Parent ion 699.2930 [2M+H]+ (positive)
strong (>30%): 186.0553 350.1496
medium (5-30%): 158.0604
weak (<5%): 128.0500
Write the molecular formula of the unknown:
C20H19N3O3
Any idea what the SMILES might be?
CCNC(=O)c1cccc(NC(=O)Cn2c(=O)ccc3ccccc32)c1
Instrument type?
Bruker timsTOF Pro 2
Which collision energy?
20/40/60 eV combined
Collision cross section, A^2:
259.4
